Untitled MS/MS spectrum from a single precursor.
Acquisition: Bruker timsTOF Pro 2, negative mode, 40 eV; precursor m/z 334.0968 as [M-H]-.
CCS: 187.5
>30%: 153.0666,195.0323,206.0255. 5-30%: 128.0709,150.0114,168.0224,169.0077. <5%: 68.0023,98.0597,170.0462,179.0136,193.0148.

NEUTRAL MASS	335.1037
PRECURSOR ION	C16H17ClN3O3-
FRAGMENTS	168.0224 C8H7ClNO-; 153.0666 C7H9N2O2-; 150.0114 C8H5ClN-
FORMULA	C16H18ClN3O3
RDBE	9
GROUPS	amide, benzene ring, aryl chloride
SMILES	c1(C(=O)NCc2nnc(C3CCCOC3)o2)ccc(Cl)c(C)c1
NAME	4-chloro-3-methyl-N-{[5-(oxan-3-yl)-1,3,4-oxadiazol-2-yl]methyl}benzamide
